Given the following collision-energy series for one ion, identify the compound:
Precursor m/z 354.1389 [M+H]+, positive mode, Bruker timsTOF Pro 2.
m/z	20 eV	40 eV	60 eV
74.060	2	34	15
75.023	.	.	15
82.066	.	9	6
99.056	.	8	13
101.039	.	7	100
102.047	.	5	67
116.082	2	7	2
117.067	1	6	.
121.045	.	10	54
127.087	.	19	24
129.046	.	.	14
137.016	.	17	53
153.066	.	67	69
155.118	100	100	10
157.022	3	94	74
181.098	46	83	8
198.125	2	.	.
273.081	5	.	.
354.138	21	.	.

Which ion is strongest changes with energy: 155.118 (C8H15N2O+) at the low end, 101.039 (C8H5+) at the high end.
Proposed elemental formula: C17H21ClFN3O2. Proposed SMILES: C(=O)(NC(C)c1c(F)cccc1Cl)N1CC(NC(=O)C2CCC2)C1. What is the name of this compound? N-[1-(2-chloro-6-fluorophenyl)ethyl]-3-cyclobutaneamidoazetidine-1-carboxamide.
